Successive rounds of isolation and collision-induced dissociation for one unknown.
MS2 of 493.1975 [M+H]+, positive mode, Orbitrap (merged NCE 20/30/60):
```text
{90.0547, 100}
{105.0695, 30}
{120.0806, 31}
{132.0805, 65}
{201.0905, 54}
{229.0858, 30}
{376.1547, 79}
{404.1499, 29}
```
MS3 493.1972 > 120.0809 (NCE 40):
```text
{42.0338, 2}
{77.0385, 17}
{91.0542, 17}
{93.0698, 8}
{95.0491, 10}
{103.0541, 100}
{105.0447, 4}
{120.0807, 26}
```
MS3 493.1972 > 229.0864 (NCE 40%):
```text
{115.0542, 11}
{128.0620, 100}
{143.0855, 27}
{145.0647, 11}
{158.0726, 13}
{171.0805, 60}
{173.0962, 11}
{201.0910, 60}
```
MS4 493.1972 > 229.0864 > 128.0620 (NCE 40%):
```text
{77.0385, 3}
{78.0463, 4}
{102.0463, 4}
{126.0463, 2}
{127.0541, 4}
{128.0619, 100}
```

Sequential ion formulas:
C27H29N2O7+ -(C19H19NO7)-> C8H10N+
C27H29N2O7+ -(C13H16N2O4)-> C14H13O3+ -(C4H5O3)-> C10H8+
1. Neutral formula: C27H28N2O7
2. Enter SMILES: Cc1c(OCC(=O)NC(Cc2ccccc2)C(=O)NCCC(=O)O)ccc2c3c(c(=O)oc12)CCC3
3. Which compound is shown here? EiM07-17364
